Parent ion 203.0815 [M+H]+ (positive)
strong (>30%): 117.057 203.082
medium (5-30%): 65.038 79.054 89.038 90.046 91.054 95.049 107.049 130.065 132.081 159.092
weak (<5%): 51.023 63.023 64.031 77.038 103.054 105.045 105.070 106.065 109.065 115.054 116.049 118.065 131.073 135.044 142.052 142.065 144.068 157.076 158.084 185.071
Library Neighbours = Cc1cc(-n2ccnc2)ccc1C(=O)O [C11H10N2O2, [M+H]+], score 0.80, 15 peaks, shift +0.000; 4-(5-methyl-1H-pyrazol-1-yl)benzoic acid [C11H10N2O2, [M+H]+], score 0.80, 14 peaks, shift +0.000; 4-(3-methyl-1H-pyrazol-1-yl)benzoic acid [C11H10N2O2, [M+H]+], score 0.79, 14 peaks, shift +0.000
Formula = C11H10N2O2
Fragments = 159.092 C10H11N2+, 157.076 C10H9N2+, 107.049 C7H7O+, 95.049 C6H7O+, 91.054 C7H7+, 90.046 C7H6+, 89.038 C7H5+, 79.054 C6H7+
Rdbe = 8
Groups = carboxylic acid, benzene ring, pyrazole
Smiles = c1(C(=O)O)ccc(-n2cccn2)c(C)c1
Instrument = Orbitrap ID-X, MSn scans merged into one pseudo-MS2
Collision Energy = stepped or merged NCE 20/40/45/60
